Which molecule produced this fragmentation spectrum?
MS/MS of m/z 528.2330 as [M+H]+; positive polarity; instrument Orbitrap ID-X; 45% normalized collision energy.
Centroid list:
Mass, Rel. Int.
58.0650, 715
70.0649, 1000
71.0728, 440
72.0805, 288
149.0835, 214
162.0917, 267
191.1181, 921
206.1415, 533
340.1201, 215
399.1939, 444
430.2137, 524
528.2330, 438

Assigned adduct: [M+H]+. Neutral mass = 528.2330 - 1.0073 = 527.2257 Da.
formula_candidates=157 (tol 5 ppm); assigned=C26H28F3N7O2; error=+0.1 ppm; rdbe=15
Given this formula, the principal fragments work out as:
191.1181 C11H15N2O+, loss of C15H14F3N5O
162.0917 C10H12NO+, loss of C16H17F3N6O
72.0805 C4H10N+, loss of C22H19F3N6O2
71.0728 C4H9N+, loss of C22H20F3N6O2
70.0649 C4H8N+, loss of C22H21F3N6O2
58.0650 C3H8N+, loss of C23H21F3N6O2
Answer: DCLK1-IN-1; C26H28F3N7O2; COc1cc(N2CCN(C)CC2)ccc1Nc1ncc2c(n1)N(C)c1ccccc1C(=O)N2CC(F)(F)F
